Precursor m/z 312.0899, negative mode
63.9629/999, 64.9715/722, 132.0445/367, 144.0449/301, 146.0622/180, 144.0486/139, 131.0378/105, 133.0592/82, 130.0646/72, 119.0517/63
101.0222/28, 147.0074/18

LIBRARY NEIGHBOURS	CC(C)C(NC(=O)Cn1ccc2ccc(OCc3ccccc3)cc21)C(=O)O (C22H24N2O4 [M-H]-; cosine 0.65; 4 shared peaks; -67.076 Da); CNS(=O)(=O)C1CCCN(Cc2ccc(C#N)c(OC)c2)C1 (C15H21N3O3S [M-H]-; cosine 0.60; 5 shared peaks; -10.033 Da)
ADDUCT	[M-H]-
FORMULA	C14H19NO5S
FRAGMENTS	132.0445 C8H6NO-, 64.9715 HO2S-, 63.9629 O2S-
SMILES	COc1ccc2c(c1)CN(S(=O)(=O)CCCC(=O)O)CC2
NAME	4-[(7-methoxy-1,2,3,4-tetrahydroisoquinolin-2-yl)sulfonyl]butanoic acid
INSTRUMENT	Bruker timsTOF Pro 2
COLLISION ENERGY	60 eV
CCS	171.1
